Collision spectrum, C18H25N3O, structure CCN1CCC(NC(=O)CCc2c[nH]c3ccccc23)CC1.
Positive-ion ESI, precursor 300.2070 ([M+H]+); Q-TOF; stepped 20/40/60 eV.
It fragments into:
ion 77.039: 0.020 C6H5+
ion 84.081: 0.072 C5H10N+
ion 103.055: 0.038
ion 110.097: 0.024 C7H12N+
ion 112.113: 0.479 C7H14N+
ion 129.139: 0.037 C7H17N2+
ion 130.066: 0.721 C9H8N+
ion 255.148: 0.022 C16H19N2O+
ion 300.208: 1.000 C18H26N3O+
Ion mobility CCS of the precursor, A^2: 166.7
